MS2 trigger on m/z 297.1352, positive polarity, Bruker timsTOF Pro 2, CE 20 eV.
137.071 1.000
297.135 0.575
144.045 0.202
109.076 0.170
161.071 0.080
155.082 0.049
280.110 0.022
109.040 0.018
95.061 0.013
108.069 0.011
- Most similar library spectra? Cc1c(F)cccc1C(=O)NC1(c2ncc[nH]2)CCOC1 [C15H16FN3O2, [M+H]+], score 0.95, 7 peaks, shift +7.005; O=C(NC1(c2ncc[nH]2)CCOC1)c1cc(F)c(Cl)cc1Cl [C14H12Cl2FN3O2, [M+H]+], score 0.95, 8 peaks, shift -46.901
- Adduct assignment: [M+H]+
- Formulas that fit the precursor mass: C9H16N10S (-0.3 ppm), C16H16N4O2 (+2.0 ppm), C16H24OS2 (+3.6 ppm), C12H24O6S (-4.8 ppm), C9H13FN10O (+7.2 ppm); 28 CHNOPSFCl formulas within 10 ppm
- what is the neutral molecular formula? C16H16N4O2
- Determine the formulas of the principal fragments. 161.071 C9H9N2O+; 144.045 C9H6NO+; 137.071 C7H9N2O+; 109.076 C6H9N2+
- Which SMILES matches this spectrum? Cc1cc(C#N)ccc1C(=O)NC1(c2ncc[nH]2)CCOC1
